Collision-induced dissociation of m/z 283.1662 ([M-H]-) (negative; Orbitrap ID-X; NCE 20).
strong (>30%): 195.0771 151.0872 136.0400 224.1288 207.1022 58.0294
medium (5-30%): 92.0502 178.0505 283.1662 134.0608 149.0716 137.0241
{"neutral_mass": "284.1736", "formula": "C14H24N2O4", "class": "Organic acids and derivatives > Carboxylic acids and derivatives > Amino acids, peptides, and analogues", "name": "Oseltamivir acid", "smiles": "CCC(CC)OC1C=C(C(=O)O)CC(N)C1NC(C)=O"}
